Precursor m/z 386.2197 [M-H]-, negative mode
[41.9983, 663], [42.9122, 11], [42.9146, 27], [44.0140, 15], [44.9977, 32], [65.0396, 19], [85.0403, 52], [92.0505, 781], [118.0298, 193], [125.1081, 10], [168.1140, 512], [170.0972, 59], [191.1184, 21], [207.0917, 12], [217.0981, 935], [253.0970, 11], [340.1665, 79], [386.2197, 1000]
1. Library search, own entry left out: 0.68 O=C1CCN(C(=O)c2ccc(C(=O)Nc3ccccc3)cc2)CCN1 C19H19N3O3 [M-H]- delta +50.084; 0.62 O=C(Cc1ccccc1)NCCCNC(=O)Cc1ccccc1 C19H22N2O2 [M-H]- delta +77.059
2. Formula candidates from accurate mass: C20H29N5O3 (-0.2 ppm), C13H35ClN7O2P (-2.2 ppm), C15H32F3N5OS (-2.6 ppm), C19H33NO7 (+3.3 ppm); 23 CHNOPSFCl formulas within 5 ppm
3. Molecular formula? C20H29N5O3
4. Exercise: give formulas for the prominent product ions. 217.0981 C12H13N2O2-, 92.0505 C6H6N-, 41.9983 CNO-
5. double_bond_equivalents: 9
6. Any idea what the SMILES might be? CC(C)(C)NC(=O)c1cccc(NC(=O)N2CCC(N3CCNC3=O)CC2)c1
7. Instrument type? Orbitrap ID-X, MSn scans merged into one pseudo-MS2
8. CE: stepped or merged NCE 20/30/40/45/60
